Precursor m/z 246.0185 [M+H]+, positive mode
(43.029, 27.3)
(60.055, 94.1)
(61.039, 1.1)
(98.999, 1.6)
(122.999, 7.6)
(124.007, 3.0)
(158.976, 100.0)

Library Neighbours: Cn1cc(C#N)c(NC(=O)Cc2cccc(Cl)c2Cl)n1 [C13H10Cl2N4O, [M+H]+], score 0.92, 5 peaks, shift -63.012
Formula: C9H9Cl2N3O
Smiles: NC(N)=NC(=O)Cc1c(Cl)cccc1Cl
Name: guanfacine
Instrument: Orbitrap ID-X
Collision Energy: NCE 60
